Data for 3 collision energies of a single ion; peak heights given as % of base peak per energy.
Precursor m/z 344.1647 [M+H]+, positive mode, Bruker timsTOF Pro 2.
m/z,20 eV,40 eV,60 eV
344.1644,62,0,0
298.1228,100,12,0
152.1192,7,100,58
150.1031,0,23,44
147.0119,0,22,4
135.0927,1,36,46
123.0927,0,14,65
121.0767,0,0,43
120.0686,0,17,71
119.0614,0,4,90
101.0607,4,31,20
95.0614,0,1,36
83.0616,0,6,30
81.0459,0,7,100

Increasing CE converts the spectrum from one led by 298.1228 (C13H20N3O3S+) to one led by 81.0459 (C4H5N2+).
{"fragments": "298.1228 C13H20N3O3S+; 152.1192 C8H14N3+; 150.1031 C8H12N3+; 147.0119 C5H7O3S+; 135.0927 C8H11N2+; 123.0927 C7H11N2+; 121.0767 C7H9N2+; 120.0686 C7H8N2+", "formula": "C15H25N3O4S", "smiles": "CCOC(=O)CCCCS(=O)(=O)N1CCCC(c2ccn[nH]2)C1"}
